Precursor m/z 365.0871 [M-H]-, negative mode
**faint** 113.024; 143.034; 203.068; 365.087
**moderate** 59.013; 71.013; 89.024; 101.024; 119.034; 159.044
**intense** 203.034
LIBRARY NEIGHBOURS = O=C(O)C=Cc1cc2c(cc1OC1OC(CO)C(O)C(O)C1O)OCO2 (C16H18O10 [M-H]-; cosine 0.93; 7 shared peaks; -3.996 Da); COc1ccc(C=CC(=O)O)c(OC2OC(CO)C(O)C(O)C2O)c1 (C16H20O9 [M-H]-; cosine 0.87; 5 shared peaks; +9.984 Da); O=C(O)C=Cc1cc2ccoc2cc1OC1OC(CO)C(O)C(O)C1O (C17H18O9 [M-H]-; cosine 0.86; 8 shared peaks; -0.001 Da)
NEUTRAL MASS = 366.0951
CANDIDATE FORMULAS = C17H18O9 (-1.9 ppm), C13H14F4N4O4 (-2.0 ppm), C12H15N8O4P (-2.8 ppm); 71 CHNOPSFCl formulas within 5 ppm
FORMULA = C17H18O9
FRAGMENTS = 203.034 C11H7O4-, 159.044 C10H7O2-, 119.034 C4H7O4-, 113.024 C5H5O3-, 101.024 C4H5O3-, 89.024 C3H5O3-, 71.013 C3H3O2-, 59.013 C2H3O2-
GROUPS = carboxylic acid; alcohol; glycoside; benzene ring; furan
SMILES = O=C(O)C=Cc1ccc2occc2c1OC1OC(CO)C(O)C(O)C1O
NAME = Isopsoralenoside
INSTRUMENT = Orbitrap ID-X
COLLISION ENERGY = NCE 20
